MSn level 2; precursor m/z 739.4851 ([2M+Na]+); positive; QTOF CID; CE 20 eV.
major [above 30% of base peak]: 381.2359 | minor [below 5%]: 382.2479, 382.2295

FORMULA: C19H30N6O
FRAGMENTS: 381.2359 C19H30N6NaO+
